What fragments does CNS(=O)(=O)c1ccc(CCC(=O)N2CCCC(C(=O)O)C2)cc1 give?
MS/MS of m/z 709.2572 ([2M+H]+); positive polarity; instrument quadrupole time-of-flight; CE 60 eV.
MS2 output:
peak(130.0872, 670) [C6H12NO2+]
peak(142.1129, 661)
peak(169.0983, 1000)
peak(198.0586, 941) [C9H12NO2S+]
peak(289.1556, 466)
